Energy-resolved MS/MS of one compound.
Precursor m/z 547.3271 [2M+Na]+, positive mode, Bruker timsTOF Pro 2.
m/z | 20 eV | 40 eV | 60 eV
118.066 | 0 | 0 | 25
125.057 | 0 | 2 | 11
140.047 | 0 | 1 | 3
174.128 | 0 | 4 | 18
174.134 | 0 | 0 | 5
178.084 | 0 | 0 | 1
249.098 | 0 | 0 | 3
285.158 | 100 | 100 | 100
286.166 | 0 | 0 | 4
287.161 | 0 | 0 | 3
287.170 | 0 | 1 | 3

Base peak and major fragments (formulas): 285.158 C15H22N2NaO2+, 118.066 C8H8N+. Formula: C15H22N2O2. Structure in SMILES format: Cc1ccc(NC(=O)CN(C)C(=O)C(C)(C)C)cc1.
